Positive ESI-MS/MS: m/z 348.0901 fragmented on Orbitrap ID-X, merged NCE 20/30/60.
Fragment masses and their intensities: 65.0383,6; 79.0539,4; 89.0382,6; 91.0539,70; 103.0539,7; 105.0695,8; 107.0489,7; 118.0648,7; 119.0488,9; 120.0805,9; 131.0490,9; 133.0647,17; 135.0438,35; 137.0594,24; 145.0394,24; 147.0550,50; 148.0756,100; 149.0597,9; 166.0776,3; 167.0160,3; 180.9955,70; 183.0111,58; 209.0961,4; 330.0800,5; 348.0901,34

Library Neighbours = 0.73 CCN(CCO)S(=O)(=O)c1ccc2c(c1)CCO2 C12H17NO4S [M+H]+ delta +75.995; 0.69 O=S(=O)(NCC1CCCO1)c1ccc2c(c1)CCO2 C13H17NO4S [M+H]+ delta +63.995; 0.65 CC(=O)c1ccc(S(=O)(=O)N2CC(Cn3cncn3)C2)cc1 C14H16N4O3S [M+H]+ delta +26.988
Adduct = [M+H]+
Formula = C17H17NO5S
Fragments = 183.0111 C8H7O3S+; 180.9955 C8H5O3S+; 148.0756 C9H10NO+; 135.0438 C8H7O2+; 91.0539 C7H7+
Smiles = O=C(O)c1cccc(CCNS(=O)(=O)c2ccc3c(c2)CCO3)c1
